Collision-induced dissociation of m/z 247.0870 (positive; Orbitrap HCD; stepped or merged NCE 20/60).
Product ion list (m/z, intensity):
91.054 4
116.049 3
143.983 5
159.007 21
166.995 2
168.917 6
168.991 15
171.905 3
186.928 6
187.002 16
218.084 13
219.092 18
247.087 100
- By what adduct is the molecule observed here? [M+H]+
- Formula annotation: C16H10N2O
- Can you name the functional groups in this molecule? phenol; benzene ring
- Structure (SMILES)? c12ccccc1nc1c(cc(O)c3ccccc31)n2
